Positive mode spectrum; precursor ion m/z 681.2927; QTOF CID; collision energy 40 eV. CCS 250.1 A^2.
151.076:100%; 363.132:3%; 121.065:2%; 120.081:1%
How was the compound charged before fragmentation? [2M+H]+. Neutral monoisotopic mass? 340.1423. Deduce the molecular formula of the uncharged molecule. C19H20N2O4. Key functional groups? amide; lactam; methoxy; benzene ring. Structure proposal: COc1ccc(CNC(=O)C2CC(=O)Nc3ccccc32)c(OC)c1. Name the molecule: N-[(2,4-dimethoxyphenyl)methyl]-2-oxo-1,2,3,4-tetrahydroquinoline-4-carboxamide.
